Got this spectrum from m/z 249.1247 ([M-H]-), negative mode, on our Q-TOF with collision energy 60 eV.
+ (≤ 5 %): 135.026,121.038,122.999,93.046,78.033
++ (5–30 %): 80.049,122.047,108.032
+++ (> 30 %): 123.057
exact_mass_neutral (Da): 250.1317. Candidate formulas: C13H18N2O3 (+0.9 ppm), C11H23O4P (-5.7 ppm), C12H23ClO3 (-6.4 ppm), C11H15FN6 (-9.0 ppm), C13H18F4 (-9.9 ppm); 10 CHNOPSFCl formulas within 10 ppm. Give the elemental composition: C13H18N2O3. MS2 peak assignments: 123.057 C6H7N2O-, 122.047 C6H6N2O-, 108.032 C5H4N2O-, 80.049 C5H6N-. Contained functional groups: amide; pyridine. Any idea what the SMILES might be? Cc1ccc(NC(=O)C2CCCOC2C)c(O)n1. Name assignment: N-(2-hydroxy-6-methylpyridin-3-yl)-2-methyloxane-3-carboxamide.
